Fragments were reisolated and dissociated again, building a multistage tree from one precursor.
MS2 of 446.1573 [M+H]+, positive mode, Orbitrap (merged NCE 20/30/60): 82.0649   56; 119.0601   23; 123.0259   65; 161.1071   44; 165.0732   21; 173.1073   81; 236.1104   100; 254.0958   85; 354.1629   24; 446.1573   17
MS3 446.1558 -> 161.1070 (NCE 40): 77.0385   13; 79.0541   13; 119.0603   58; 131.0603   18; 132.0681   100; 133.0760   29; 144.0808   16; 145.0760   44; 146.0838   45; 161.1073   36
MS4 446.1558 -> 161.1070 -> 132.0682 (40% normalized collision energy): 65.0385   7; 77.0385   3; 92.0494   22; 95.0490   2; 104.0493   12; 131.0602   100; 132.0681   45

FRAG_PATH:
C22H28N3O3S2+ -(C12H15NO3S2)-> C10H13N2+ -(C2H5)-> C8H8N2+
formula: C22H27N3O3S2
smiles: CC(C)Sc1ccc(CC(=O)NCCN2c3ccccc3N(C3CC3)S2(=O)=O)cc1
